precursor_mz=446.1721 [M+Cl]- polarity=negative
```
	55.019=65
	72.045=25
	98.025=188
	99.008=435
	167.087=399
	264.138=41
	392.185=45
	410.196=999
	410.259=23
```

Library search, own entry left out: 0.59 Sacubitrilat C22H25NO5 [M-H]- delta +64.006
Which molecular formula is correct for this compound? C24H29NO5
Note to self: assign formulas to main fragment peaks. 410.196 C24H28NO5-, 392.185 C24H26NO4-, 167.087 C13H11-, 99.008 C4H3O3-, 98.025 C4H4NO2-, 55.019 C3H3O-
Which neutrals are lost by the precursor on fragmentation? ClH (hydrogen chloride) to 410.196
Which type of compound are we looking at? Benzene and substituted derivatives / Biphenyls and derivatives
Which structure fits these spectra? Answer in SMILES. CCOC(=O)C(C)CC(Cc1ccc(-c2ccccc2)cc1)NC(=O)CCC(=O)O
What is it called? Sacubitril
Instrument: Orbitrap ID-X, MSn scans merged into one pseudo-MS2
Which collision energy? merged NCE 15/20/40/60
